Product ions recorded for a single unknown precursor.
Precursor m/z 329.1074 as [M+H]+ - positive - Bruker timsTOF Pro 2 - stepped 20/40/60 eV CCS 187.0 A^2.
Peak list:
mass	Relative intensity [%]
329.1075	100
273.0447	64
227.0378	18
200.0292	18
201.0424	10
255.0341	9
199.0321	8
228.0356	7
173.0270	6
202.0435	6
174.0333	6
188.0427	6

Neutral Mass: 328.0994
Precursor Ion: C16H17N4O2S+
Fragments: 273.0447 C12H9N4O2S+; 255.0341 C12H7N4OS+; 227.0378 C11H7N4S+
Formula: C16H16N4O2S
Rdbe: 11
Groups: carboxylic acid, pyridine, pyrazole, thiazole
Smiles: CCC(C)n1ncc2c(C(=O)O)cc(C=Cc3nccs3)nc21
